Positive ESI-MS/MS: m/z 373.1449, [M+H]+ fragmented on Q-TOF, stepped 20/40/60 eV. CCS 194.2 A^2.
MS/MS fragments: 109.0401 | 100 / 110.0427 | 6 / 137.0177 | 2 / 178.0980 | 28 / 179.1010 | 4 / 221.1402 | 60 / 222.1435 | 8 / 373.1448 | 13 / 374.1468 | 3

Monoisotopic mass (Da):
372.1368
Note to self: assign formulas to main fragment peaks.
221.1402 C11H17N4O+; 178.0980 C9H12N3O+; 109.0401 C5H5N2O+
Write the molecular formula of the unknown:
C17H20N6O2S
Proposed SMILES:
Cn1cc(C(=O)NC2CCN(Cc3nc(-c4ccsc4)no3)CC2)cn1
